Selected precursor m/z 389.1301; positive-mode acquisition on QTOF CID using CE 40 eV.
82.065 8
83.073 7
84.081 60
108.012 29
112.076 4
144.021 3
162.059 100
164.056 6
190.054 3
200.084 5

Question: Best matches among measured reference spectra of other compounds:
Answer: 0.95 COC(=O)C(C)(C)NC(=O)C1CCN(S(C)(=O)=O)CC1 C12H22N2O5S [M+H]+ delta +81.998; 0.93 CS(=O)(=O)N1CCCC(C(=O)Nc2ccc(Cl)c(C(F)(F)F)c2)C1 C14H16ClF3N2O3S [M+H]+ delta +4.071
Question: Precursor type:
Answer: [M+H]+
Question: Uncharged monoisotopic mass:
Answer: 388.1224
Question: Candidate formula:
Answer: C17H25ClN2O4S
Question: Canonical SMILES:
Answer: CC(C)COc1ccc(NC(=O)C2CCN(S(C)(=O)=O)CC2)cc1Cl
